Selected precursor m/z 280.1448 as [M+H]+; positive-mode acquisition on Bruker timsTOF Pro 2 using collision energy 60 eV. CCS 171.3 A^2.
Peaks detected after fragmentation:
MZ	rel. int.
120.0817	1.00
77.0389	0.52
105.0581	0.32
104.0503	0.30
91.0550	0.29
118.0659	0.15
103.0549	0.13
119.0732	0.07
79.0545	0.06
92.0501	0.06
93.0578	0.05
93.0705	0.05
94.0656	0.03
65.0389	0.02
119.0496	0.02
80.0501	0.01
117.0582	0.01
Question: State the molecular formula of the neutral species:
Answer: C17H17N3O
Question: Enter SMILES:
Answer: Cc1ccc(-c2nnc(CN(C)c3ccccc3)o2)cc1
Question: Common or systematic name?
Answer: N-methyl-N-{[5-(4-methylphenyl)-1,3,4-oxadiazol-2-yl]methyl}aniline
